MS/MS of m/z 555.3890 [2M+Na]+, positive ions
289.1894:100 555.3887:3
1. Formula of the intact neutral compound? C15H26N2O2
2. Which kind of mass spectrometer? Bruker timsTOF Pro 2
3. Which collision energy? 20 eV
4. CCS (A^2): 245.6
